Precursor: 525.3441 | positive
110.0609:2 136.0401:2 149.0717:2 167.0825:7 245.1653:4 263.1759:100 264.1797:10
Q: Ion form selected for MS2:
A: [2M+H]+
Q: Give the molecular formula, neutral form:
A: C15H22N2O2
Q: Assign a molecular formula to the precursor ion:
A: C30H45N4O4+
Q: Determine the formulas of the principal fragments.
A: 263.1759 C15H23N2O2+; 245.1653 C15H21N2O+; 167.0825 C8H11N2O2+
Q: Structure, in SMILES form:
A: Cc1cc(C(=O)N(C)CC2CCCCC2)cc(=O)[nH]1
Q: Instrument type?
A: Bruker timsTOF Pro 2
Q: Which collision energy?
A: 60 eV
Q: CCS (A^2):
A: 239.6
